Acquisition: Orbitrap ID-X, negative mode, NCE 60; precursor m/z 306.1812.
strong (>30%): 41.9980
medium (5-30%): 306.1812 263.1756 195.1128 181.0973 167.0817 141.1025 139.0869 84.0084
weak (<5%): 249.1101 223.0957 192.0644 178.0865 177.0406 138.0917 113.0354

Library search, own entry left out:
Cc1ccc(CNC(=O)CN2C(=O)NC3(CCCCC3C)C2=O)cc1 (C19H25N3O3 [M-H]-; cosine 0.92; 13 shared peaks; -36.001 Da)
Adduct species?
[M-H]-
So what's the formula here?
C16H25N3O3
Rings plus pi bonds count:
6
What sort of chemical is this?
Amino acids, peptides, and analogues
Which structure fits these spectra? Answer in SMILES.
CC1CCCCC12NC(=O)N(CC(=O)NC1CCCC1)C2=O
